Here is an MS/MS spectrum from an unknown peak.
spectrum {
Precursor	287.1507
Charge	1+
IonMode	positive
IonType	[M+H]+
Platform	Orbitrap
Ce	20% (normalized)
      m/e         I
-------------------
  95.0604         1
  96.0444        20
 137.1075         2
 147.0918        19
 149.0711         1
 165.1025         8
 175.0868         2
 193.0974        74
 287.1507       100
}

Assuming [M+H]+, what neutral mass results? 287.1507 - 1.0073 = 286.1434 Da.
Filtering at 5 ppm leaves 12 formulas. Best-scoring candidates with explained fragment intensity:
C7H20ClFN8O +0.6 ppm, 23%
C15H18N4O2 +1.6 ppm, 100%
C12H19FN4O3 -2.4 ppm, 98%
C13H23N2O3P -4.2 ppm, 98%
C14H23ClN2O2 -4.8 ppm, 24%
Note: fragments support C15H18N4O2 best. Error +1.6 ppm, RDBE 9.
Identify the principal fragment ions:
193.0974 C10H13N2O2+, loss of C5H6N2
165.1025 C9H13N2O+, loss of C6H6N2O
147.0918 C9H11N2+, loss of C6H8N2O2
Fragment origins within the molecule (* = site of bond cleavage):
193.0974 *C(=O)c1cn(C)nc1C1CCOCC1
165.1025 *c1cn(C)nc1C1CCOCC1
In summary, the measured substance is Cn1cc(C(=O)Nc2ccncc2)c(C2CCOCC2)n1, of composition C15H18N4O2.
